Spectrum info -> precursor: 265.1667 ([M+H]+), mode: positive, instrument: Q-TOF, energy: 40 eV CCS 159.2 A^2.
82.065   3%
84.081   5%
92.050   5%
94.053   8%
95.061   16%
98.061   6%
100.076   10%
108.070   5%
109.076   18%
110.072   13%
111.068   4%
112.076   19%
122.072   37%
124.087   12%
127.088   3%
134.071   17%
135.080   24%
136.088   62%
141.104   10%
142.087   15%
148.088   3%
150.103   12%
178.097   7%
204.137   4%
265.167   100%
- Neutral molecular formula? C13H20N4O2
- Major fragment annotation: 136.088 C7H10N3+; 134.071 C7H8N3+; 122.072 C6H8N3+; 112.076 C6H10NO+; 109.076 C6H9N2+
- What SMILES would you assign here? Cc1cc(N2CCN3CCOCC3(CO)C2)ncn1
- Assigned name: [8-(6-methylpyrimidin-4-yl)-octahydropyrazino[2,1-c][1,4]oxazin-9a-yl]methanol
